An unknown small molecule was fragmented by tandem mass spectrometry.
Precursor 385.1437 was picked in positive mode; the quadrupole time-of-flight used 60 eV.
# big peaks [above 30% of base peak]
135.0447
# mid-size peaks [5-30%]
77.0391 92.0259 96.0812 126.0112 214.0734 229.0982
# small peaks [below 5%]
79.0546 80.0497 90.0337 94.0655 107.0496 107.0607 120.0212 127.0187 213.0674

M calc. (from [M+H]+): 385.1437 - 1.0073 = 384.1364 Da
Taking C20H21ClN4O2 from the 126 candidates at 10 ppm (+2.9 ppm error, RDBE 12).
Proposed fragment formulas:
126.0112 C6H5ClN+, loss of C14H17N3O2
107.0607 C6H7N2+, loss of C14H15ClN2O2
96.0812 C6H10N+, loss of C14H12ClN3O2
80.0497 C5H6N+, loss of C15H16ClN3O2
77.0391 C6H5+, loss of C14H17ClN4O2; phenyl
Which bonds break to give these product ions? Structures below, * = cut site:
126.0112 *Cc1ncccc1Cl
96.0812 *CN1CCC(*)CC1
77.0391 *c1ccccc1*
Best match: COc1ccccc1-c1nc(C2CCN(Cc3ncccc3Cl)CC2)no1 [C20H21ClN4O2]
Remember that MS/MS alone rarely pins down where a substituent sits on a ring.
